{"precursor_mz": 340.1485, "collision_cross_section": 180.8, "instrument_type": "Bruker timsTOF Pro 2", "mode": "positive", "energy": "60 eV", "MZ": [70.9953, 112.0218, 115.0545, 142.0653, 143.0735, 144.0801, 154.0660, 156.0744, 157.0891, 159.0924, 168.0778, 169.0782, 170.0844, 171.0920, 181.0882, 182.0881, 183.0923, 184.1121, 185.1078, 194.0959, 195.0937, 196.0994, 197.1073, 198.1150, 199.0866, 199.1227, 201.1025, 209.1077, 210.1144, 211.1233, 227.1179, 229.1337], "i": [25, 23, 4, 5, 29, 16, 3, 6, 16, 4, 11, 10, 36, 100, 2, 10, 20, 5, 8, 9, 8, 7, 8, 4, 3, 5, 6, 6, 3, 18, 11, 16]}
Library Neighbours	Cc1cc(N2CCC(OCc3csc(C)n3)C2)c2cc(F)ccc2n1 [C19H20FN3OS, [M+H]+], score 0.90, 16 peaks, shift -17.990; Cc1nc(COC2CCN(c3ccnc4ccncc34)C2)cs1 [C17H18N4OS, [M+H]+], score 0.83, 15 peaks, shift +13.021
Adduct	[M+H]+
Candidate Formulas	C19H21N3OS (+2.0 ppm), C11H25N5O3S2 (+4.0 ppm), C11H17F4N7O (-5.4 ppm); 49 CHNOPSFCl formulas within 10 ppm
Formula	C19H21N3OS
Fragments	171.0920 C11H11N2+, 170.0844 C11H10N2+, 143.0735 C10H9N+
Smiles	C1C(OCc2csc(C)n2)CCN1c1cc(C)nc2ccccc12
